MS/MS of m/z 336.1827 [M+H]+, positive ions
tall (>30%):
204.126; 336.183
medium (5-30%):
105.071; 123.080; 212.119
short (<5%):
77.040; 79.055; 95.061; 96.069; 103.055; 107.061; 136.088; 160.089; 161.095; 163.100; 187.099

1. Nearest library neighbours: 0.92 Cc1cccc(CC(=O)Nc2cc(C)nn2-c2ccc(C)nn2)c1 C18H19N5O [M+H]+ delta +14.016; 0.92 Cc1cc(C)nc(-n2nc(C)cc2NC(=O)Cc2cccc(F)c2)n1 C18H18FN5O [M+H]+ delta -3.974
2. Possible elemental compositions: C8H24ClF2N9O (-1.8 ppm), C19H21N5O (+2.4 ppm), C15H29NO5S (-3.6 ppm), C11H25F4N5S (-3.7 ppm), C12H26N5O4P (+9.5 ppm); 26 CHNOPSFCl formulas within 10 ppm
3. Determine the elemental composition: C19H21N5O
4. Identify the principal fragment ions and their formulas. 212.119 C13H14N3+, 204.126 C10H14N5+, 105.071 C8H9+
5. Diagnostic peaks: 77.040 = phenyl
6. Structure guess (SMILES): Cc1ccc(CC(=O)Nc2cc(C)nn2-c2nc(C)cc(C)n2)cc1
7. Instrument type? Bruker timsTOF Pro 2
8. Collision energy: stepped 20/40/60 eV
9. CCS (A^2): 180.0
